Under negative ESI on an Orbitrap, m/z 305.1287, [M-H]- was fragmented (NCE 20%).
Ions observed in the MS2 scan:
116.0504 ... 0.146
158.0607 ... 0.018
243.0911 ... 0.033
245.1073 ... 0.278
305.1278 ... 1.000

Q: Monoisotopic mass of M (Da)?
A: 306.1368
Q: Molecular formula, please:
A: C19H18N2O2
Q: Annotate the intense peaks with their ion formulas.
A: 245.1073 C17H13N2-; 243.0911 C17H11N2-; 116.0504 C8H6N-
Q: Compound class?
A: Indoles
Q: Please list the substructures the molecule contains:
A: alcohol, benzene ring, indole
Q: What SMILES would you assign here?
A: OCC(O)C(c1c[nH]c2ccccc12)c1c[nH]c2ccccc12
Q: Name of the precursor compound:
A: Fusarindole B
